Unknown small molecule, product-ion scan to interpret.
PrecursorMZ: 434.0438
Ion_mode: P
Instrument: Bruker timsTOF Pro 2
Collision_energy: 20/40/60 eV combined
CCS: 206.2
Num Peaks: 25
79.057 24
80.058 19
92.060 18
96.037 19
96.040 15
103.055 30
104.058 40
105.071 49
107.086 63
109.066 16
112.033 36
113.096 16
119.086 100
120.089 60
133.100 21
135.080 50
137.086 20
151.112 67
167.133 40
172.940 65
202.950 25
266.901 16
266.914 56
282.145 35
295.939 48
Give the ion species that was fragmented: [M+H]+
Empirical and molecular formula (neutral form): C17H21BrFNO4S
Structure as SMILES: COc1cc(Br)c(F)cc1S(=O)(=O)N1CC2(CCOCC2)C1C1CC1
Library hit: 2-(4-bromo-5-fluoro-2-methoxybenzenesulfonyl)-1-cyclopropyl-7-oxa-2-azaspiro[3.5]nonane
